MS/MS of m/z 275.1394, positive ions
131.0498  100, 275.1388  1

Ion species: [M+H]+. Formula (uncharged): C15H18N2O3. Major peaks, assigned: 131.0498 C9H7O+. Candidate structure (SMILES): C1(C(N)=O)C(C)OCCN1Cc1cc2ccccc2o1. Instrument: Bruker timsTOF Pro 2. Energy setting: 20 eV. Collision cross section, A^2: 162.7.
